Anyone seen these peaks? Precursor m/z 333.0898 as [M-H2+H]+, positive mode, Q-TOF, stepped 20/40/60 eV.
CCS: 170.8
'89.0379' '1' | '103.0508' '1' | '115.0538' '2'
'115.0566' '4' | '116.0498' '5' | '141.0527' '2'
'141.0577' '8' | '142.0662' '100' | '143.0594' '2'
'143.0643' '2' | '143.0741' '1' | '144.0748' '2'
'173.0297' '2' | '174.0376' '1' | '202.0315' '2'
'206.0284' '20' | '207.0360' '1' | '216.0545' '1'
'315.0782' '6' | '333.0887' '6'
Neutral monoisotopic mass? 334.0987. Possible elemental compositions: C14H20F2N2OS2 (-1.0 ppm), C16H18N2O4S (-1.7 ppm), C9H21ClFN4O4P (+2.6 ppm), C10H23ClN2O6S (+4.9 ppm), C21H15FO3 (-7.0 ppm); 87 CHNOPSFCl formulas within 10 ppm. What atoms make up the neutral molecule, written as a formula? C16H18N2O4S. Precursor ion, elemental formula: C16H17N2O4S+. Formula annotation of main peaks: 315.0782 C16H15N2O3S+; 142.0662 C10H8N+. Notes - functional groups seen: carboxylic acid; sulfonamide; benzene ring; pyridine; pyrrolidine. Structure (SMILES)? CC1(C(=O)O)CCCN1S(=O)(=O)Cc1cccc2cccnc12.
